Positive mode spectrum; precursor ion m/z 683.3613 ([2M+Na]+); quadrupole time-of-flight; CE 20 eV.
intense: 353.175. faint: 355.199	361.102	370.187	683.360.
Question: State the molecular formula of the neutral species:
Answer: C18H23FN4O
